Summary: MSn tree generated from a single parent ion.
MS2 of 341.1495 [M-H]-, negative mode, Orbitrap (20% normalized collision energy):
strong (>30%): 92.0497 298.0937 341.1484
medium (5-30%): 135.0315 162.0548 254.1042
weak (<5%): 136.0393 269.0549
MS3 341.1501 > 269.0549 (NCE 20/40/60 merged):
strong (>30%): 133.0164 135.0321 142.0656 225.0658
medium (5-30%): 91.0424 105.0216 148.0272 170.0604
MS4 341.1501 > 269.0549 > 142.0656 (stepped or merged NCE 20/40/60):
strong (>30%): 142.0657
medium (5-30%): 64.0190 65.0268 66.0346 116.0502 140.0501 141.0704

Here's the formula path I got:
C19H21N2O4- -(C5H12)-> C14H9N2O4- -(C4HNO4)-> C10H8N-
1. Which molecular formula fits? C19H22N2O4
2. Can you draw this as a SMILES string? CCOc1cc(C=NNc2ccccc2C(=O)O)ccc1OC(C)C
